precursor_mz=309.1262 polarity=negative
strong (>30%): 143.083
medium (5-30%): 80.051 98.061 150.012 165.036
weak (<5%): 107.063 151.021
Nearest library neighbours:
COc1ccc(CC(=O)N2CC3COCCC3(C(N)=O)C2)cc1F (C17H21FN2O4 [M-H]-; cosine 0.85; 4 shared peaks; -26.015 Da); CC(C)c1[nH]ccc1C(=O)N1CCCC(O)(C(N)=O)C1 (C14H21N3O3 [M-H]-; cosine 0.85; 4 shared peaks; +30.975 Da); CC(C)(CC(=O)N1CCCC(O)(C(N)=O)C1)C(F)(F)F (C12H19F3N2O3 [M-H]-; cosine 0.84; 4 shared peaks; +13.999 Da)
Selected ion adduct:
[M-H]-
Which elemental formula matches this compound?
C15H19FN2O4
Q: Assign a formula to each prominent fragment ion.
165.036 C9H6FO2-, 151.021 C8H4FO2-, 150.012 C8H3FO2-, 143.083 C6H11N2O2-, 98.061 C5H8NO-, 80.051 C5H6N-
Identify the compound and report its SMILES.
COc1ccc(F)cc1CC(=O)N1CCCC(O)(C(N)=O)C1
Instrument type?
Bruker timsTOF Pro 2
CE:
40 eV
Collision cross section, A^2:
168.4
